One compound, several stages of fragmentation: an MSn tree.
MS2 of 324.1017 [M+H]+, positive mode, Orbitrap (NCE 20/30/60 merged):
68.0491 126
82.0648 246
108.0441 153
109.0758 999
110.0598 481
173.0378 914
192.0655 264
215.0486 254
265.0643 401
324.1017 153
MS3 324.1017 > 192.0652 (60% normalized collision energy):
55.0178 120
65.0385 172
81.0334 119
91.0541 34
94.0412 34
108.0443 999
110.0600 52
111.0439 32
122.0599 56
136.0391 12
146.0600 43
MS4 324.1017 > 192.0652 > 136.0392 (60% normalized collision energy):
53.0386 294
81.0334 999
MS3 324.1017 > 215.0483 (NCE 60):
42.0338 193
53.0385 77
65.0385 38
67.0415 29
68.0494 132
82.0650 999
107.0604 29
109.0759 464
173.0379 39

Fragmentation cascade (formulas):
C14H18N3O4S+ -(C6H7NO)-> C8H11N2O3S+
{"formula": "C14H17N3O4S", "smiles": "CC1=NS(=O)(=O)NC(C)=C1CCC(=O)Nc1ccc(O)cc1"}
